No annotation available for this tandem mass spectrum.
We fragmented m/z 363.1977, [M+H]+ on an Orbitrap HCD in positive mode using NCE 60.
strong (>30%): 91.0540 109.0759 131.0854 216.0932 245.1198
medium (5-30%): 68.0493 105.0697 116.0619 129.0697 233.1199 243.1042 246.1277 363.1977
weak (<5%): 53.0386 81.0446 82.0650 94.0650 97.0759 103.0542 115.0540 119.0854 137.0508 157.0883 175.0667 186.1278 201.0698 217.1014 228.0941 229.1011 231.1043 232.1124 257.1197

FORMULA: C22H23FN4
RDBE: 13
SMILES: Cc1nc(Nc2ccc(F)cc2)nc(N2CCc3ccccc3C2C)c1C
NAME: Revaprazan
